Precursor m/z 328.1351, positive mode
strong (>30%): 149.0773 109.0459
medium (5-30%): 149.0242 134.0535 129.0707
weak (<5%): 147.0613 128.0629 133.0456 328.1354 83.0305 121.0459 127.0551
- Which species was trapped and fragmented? [M+H]+
- Give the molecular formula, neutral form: C19H18FNO3
- Assign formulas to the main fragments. 149.0773 C10H10F+, 149.0242 C8H5O3+, 147.0613 C10H8F+, 134.0535 C9H7F+, 109.0459 C7H6F+
- Motif-indicating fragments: 109.0459 = fluorobenzyl
- In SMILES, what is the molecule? CN(C(=O)c1cccc2c1OCO2)C(c1ccc(F)cc1)C1CC1
- Record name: N-[cyclopropyl(4-fluorophenyl)methyl]-N-methyl-1,3-dioxaindane-4-carboxamide
- Instrument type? Bruker timsTOF Pro 2
- CE: stepped 20/40/60 eV
- CCS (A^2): 252.6
